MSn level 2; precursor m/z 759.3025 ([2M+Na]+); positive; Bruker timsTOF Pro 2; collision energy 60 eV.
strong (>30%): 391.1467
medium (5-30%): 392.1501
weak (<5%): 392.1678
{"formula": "C18H25FN2O3S"}
